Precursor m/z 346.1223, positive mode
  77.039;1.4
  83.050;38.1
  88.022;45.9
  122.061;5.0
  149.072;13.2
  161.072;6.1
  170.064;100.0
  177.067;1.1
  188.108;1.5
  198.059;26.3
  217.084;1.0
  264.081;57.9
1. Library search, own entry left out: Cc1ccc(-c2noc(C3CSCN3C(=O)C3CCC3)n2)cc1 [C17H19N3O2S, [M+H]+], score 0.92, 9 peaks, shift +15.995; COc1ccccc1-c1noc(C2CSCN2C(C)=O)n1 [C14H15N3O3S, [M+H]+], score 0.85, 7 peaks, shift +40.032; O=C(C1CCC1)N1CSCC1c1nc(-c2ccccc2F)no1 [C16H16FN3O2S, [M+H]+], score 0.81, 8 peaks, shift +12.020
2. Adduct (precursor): [M+H]+
3. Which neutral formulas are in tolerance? C17H19N3O3S (+0.9 ppm), C16H24ClNO3S (-4.4 ppm), C19H17F2NO3 (-7.6 ppm); 72 CHNOPSFCl formulas within 10 ppm
4. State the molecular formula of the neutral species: C17H19N3O3S
5. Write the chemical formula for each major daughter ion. 264.081 C12H14N3O2S+, 170.064 C8H12NOS+, 161.072 C9H9N2O+, 149.072 C8H9N2O+, 122.061 C7H8NO+, 88.022 C3H6NS+, 83.050 C5H7O+
6. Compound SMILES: COc1ccc(-c2noc(C3CSCN3C(=O)C3CCC3)n2)cc1
7. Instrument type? Bruker timsTOF Pro 2
8. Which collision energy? 20/40/60 eV combined
9. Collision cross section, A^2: 180.5
